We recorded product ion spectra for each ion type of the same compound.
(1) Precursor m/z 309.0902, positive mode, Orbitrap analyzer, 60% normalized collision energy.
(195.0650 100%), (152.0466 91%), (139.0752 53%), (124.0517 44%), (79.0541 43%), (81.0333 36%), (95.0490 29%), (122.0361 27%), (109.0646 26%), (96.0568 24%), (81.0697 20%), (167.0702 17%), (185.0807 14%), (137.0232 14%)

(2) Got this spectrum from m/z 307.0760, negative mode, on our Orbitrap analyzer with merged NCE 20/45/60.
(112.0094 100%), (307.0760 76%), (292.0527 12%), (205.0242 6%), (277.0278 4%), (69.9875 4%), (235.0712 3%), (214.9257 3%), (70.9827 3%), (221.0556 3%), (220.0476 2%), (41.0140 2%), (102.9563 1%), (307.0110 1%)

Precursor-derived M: 308.0829 from 309.0902 as [M+H]+; 308.0833 from 307.0760 as [M-H]-.
Q: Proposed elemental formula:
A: C14H16N2O4S
Q: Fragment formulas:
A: from the [M+H]+ precursor, 195.0650 C10H11O4+; 152.0466 C8H8O3+; 139.0752 C8H11O2+; 124.0517 C7H8O2+; 122.0361 C7H6O2+
Q: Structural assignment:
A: COc1cc(C(=O)Nc2nc(C)cs2)cc(OC)c1OC
Q: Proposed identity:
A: 3,4,5-trimethoxy-N-(4-methyl-1,3-thiazol-2-yl)benzamide
